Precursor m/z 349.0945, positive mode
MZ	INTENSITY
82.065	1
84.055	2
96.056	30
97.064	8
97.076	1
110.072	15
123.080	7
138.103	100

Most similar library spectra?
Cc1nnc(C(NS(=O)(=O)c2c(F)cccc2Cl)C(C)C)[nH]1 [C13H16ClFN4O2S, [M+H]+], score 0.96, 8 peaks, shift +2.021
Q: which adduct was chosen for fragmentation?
[M+H]+
Which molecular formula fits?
C13H15F3N4O2S
Precursor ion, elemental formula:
C13H16F3N4O2S+
Neutral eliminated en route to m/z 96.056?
C9H10F3NO2S
Double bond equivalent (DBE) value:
7
Q: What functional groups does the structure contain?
sulfonamide; benzene ring; aryl fluoride
Candidate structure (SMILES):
O=S(=O)(NC(c1nnc(C)[nH]1)C(C)C)c1cc(F)c(F)c(F)c1
Instrument:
Bruker timsTOF Pro 2
Which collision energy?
40 eV
CCS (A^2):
176.6
